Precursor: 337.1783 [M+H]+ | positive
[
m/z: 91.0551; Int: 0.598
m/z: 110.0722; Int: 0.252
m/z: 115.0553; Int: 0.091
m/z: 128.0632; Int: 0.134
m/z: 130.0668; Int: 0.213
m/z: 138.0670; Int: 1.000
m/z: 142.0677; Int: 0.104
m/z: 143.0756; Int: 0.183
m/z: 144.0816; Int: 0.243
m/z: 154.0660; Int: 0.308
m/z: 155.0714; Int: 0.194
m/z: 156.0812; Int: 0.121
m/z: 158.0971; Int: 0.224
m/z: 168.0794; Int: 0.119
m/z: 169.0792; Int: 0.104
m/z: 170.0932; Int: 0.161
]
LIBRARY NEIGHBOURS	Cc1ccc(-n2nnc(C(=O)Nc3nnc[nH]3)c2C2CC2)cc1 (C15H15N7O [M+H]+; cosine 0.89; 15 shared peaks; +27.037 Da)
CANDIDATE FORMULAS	C16H29ClO5 (+2.0 ppm), C18H20N6O (+3.5 ppm), C19H25FO4 (-7.9 ppm); 39 CHNOPSFCl formulas within 10 ppm
FORMULA	C18H20N6O
FRAGMENTS	138.0670 C6H8N3O+, 110.0722 C5H8N3+, 91.0551 C7H7+
GROUPS	amide; benzene ring; pyrazole
SMILES	Cc1ccc(-n2nnc(C(=O)Nc3cc(C)nn3C)c2C2CC2)cc1
INSTRUMENT	Bruker timsTOF Pro 2
COLLISION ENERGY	60 eV
CCS	190.1
